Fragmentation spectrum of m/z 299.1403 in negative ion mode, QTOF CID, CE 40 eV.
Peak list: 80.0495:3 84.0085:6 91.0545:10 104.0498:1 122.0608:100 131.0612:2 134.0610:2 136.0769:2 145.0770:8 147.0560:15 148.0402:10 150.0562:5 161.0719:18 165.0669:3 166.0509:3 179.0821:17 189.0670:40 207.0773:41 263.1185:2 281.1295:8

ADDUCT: [M-H]-
FORMULA: C17H20N2O3
GROUPS: amide, alcohol, benzene ring, pyridine
SMILES: Cc1cc(C)c(C(=O)NCC(O)Cc2ccccc2)c(=O)[nH]1
